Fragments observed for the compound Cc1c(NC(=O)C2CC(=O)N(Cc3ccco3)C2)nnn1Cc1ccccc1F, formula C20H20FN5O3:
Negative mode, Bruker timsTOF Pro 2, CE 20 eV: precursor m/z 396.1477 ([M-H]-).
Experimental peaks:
above 30% of base peak: 157.0772 [C10H9N2-] 396.1472 [C20H19FN5O3-] 368.1415 348.1353 245.0932 272.1041. 5-30%: 116.0504 [C8H6N-] 190.0509 [C10H8NO3-] 185.0719 164.0713 [C9H10NO2-] 130.0665 [C9H8N-] 225.1028 187.0510 [C10H7N2O2-] 175.0679 [C10H8FN2-] 259.0953 239.0821 341.1307 81.0459 [C4H5N2-].
CCS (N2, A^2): 200.8
